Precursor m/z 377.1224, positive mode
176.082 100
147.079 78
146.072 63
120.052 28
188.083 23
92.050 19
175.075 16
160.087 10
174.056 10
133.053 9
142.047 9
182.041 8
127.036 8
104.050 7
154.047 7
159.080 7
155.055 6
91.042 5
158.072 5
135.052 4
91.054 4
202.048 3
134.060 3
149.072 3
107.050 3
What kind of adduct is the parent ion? [M+H]+. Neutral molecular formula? C18H15F3N4O2. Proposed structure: Cn1ncnc1-c1ccc(OCC(=O)Nc2cccc(C(F)(F)F)c2)cc1. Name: 2-[4-(1-methyl-1H-1,2,4-triazol-5-yl)phenoxy]-N-[3-(trifluoromethyl)phenyl]acetamide. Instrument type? Bruker timsTOF Pro 2. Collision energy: 60 eV. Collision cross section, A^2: 183.6.
